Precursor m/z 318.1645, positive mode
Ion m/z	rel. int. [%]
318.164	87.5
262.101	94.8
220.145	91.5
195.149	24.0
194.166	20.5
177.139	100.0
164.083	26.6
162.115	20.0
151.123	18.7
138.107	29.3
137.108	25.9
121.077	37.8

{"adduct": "[M+H]+", "formula": "C17H23N3OS", "fragments": "262.101 C13H16N3OS+, 220.145 C12H18N3O+, 194.166 C11H20N3+, 177.139 C11H17N2+, 164.083 C8H10N3O+, 162.115 C10H14N2+, 137.108 C8H13N2+, 121.077 C7H9N2+", "neutral_losses": "C4H8 (butene) to 262.101", "smiles": "c1cscc1CC(=O)NC1CCc2nc(C(C)(C)C)cn2C1", "instrument": "Bruker timsTOF Pro 2", "collision_energy": "40 eV", "ccs": "180.1"}
